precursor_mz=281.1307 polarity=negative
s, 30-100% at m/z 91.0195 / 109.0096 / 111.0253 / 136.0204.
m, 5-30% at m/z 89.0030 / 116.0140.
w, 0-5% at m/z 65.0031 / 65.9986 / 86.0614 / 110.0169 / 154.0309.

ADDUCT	[M-H]-
FORMULA	C14H19FN2O3
SMILES	CCN(CC)C(=O)CCNC(=O)c1ccc(F)cc1O
INSTRUMENT	Bruker timsTOF Pro 2
COLLISION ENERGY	60 eV
CCS	163.7
